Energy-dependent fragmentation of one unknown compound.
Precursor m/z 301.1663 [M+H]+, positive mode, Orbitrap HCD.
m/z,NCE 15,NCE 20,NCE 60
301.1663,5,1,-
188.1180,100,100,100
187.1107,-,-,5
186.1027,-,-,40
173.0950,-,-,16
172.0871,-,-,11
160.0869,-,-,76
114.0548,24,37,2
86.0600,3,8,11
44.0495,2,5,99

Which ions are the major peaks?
188.1180 C11H14N3+; 186.1027 C11H12N3+; 172.0871 C10H10N3+; 160.0869 C9H10N3+; 114.0548 C5H8NO2+; 86.0600 C4H8NO+; 44.0495 C2H6N+
Write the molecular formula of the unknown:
C16H20N4O2
SMILES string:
CC(=O)N(C)CC(=O)N1CCCc2c1ccc1c2ncn1C
